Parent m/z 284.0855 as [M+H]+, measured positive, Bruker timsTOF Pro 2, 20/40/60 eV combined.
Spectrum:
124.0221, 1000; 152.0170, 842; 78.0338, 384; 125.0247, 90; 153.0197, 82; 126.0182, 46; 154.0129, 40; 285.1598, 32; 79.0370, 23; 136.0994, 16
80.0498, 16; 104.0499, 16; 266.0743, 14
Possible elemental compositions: C15H13N3OS (+1.0 ppm), C7H14F5N3OS (+1.6 ppm), C16H14NO2P (+7.1 ppm), C7H12ClF2N7O (+7.9 ppm), C17H11F2NO (-9.4 ppm); 34 CHNOPSFCl formulas within 10 ppm. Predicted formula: C15H13N3OS. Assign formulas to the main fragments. 152.0170 C7H6NOS+; 124.0221 C6H6NS+; 78.0338 C5H4N+. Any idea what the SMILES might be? N#CCc1ccc(NC(=O)CSc2ccccn2)cc1.
